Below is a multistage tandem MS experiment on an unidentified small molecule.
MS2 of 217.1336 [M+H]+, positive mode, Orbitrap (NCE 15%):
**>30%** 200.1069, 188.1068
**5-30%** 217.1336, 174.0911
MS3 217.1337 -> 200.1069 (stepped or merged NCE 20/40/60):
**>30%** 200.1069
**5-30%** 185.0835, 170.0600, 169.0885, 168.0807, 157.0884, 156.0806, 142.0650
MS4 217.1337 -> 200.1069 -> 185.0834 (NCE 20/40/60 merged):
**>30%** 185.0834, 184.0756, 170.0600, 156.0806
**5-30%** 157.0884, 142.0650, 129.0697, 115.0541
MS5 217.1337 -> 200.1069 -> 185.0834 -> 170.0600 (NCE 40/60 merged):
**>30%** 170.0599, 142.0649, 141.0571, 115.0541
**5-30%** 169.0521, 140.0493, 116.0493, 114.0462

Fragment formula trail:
C13H17N2O+ -(H3N)-> C13H14NO+ -(CH3)-> C12H11NO+ -(CH3)-> C11H8NO+
FORMULA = C13H16N2O
CLASS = Harmala alkaloids
NP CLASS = Alkaloids / Tryptophan alkaloids / Carboline alkaloids
SMILES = COc1ccc2c3c([nH]c2c1)C(C)NCC3
NAME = Tetrahydroharmine
